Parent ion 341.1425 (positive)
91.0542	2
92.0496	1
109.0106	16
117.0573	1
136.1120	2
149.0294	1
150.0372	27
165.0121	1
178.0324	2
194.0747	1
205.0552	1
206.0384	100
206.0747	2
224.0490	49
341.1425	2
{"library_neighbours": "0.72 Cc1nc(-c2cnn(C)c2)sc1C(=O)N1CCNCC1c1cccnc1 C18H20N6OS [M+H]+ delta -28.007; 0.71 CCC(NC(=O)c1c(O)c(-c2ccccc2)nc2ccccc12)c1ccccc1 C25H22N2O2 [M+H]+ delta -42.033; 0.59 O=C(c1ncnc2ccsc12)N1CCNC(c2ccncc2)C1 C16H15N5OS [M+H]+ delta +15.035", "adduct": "[M+H]+", "candidate_formulas": "C18H20N4OS (-1.6 ppm), C12H19F3N4O4 (-1.8 ppm), C13H20F4N4S (+2.2 ppm), C17H24O5S (+2.3 ppm); 28 CHNOPSFCl formulas within 5 ppm", "formula": "C18H20N4OS", "smiles": "Cc1nc(C)c(-c2cc(C(=O)NCCCc3ccccc3)n[nH]2)s1", "instrument": "Orbitrap ID-X", "collision_energy": "NCE 45"}
